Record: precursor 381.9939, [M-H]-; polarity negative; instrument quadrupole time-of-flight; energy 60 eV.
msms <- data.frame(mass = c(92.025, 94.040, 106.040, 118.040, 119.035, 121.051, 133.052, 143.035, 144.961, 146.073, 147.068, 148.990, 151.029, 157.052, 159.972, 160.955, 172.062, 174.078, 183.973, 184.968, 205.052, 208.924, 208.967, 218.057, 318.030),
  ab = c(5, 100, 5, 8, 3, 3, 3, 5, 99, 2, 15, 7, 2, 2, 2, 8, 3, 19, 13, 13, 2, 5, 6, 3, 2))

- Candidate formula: C14H11Cl2N5O2S
- Fragment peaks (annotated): 208.924 C6H3Cl2O2S-; 174.078 C8H8N5-; 172.062 C8H6N5-; 147.068 C7H7N4-; 144.961 C6H3Cl2-; 143.035 C7H3N4-; 94.040 C4H4N3-; 92.025 C4H2N3-
- Write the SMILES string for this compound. Cc1cc(NS(=O)(=O)c2cc(Cl)cc(Cl)c2)n(-c2ncccn2)n1
